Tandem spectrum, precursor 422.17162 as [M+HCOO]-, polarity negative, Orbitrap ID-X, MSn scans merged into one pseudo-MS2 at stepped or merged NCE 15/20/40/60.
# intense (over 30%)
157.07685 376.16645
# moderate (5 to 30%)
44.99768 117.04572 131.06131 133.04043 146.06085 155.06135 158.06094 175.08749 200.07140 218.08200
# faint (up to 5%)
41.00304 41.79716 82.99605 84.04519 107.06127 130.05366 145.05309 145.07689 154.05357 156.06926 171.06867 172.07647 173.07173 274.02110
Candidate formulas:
C22H23N3O3 (-1.4 ppm), C15H23N9OS (-3.2 ppm), C17H26F3N3OS (-3.8 ppm), C16H28ClN3O5 (+4.4 ppm); 34 CHNOPSFCl formulas within 5 ppm
Which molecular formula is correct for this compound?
C22H23N3O3
Which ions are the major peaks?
376.16645 C22H22N3O3-, 175.08749 C10H11N2O-, 158.06094 C10H8NO-, 157.07685 C10H9N2-, 155.06135 C10H7N2-
Neutral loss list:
CH2O2 (formic acid from the adduct) to 376.16645
Candidate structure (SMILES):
c12cc(CCCC(=O)Nc3ccccc3N3CCCC3=O)ccc1NC(=O)C2
